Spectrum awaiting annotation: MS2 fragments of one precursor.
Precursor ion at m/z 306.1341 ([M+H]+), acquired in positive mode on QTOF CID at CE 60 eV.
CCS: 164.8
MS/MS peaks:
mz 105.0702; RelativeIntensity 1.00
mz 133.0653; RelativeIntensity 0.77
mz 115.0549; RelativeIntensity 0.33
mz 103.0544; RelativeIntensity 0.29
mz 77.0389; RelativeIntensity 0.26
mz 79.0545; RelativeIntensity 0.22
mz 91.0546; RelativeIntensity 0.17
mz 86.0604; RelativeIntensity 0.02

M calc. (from [M+H]+): 306.1341 - 1.0073 = 305.1268 Da
Got 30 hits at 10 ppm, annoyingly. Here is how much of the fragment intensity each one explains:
C16H19NO5 +1.6 ppm, 100%
C17H15N5O -2.7 ppm, 100%
C14H16FN5O2 -6.5 ppm, 100%
C15H20N3O2P -8.2 ppm, 100%
C16H20ClN3O -8.7 ppm, 100%
Candidates C16H19NO5 and C17H15N5O share identical fragment coverage; final call C16H19NO5 (+1.6 ppm, RDBE 8).
Assigned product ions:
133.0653 C9H9O+, loss of C7H11NO4
115.0549 C9H7+, loss of C7H13NO5
105.0702 C8H9+, loss of C8H11NO5
103.0544 C8H7+, loss of C8H13NO5
77.0389 C6H5+, loss of C10H15NO5; phenyl
Cleavage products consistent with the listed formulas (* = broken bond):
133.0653 *C1OCCc2ccccc21
105.0702 *CCc1ccccc1*
103.0544 *CCc1ccccc1*
77.0389 *c1ccccc1*
Taken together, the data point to 4-[2-(3,4-dihydro-1H-2-benzopyran-1-yl)acetyl]morpholine-2-carboxylic acid (C16H19NO5; O=C(O)C1CN(C(=O)CC2OCCc3ccccc32)CCO1).
